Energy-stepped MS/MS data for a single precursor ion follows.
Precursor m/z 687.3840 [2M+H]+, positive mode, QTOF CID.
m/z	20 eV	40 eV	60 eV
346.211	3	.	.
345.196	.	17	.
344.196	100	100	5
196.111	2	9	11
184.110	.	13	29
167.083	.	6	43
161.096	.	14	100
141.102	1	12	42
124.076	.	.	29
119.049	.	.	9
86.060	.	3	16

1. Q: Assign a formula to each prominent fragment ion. 344.196 C19H26N3O3+; 167.083 C8H11N2O2+; 86.060 C4H8NO+
2. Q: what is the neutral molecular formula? C19H25N3O3
3. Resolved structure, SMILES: COc1cccc(C2CC2CNC(=O)N2CC(N3CCCC3=O)C2)c1
